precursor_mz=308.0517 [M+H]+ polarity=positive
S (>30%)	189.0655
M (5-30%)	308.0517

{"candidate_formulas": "C13H13N3O2S2 (-1.6 ppm), C9H13ClF3NO5 (+3.2 ppm), C14H14NO3PS (+4.0 ppm), C7H10ClF4N5O2 (-4.9 ppm); 37 CHNOPSFCl formulas within 5 ppm", "formula": "C13H13N3O2S2", "fragments": "189.0655 C10H9N2O2+", "smiles": "O=c1[nH]c2ccccc2c(=O)n1CCSC1=NCCS1", "instrument": "Orbitrap ID-X", "collision_energy": "15% (normalized)"}
